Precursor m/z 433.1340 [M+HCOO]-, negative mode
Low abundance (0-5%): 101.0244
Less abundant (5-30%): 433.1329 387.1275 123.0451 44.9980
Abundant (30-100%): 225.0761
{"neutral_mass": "388.1369", "formula": "C17H24O10", "fragments": "225.0761 C11H13O5-; 123.0451 C7H7O2-; 44.9980 CHO2-", "class": "Terpene glycosides", "smiles": "COC(=O)C1=COC(OC2OC(CO)C(O)C(O)C2O)C2C(CO)=CCC12", "name": "Geniposide", "reported_from": "Gardenia jasminoides, Rehmannia glutinosa, among others", "instrument": "Orbitrap ID-X", "collision_energy": "NCE 15"}
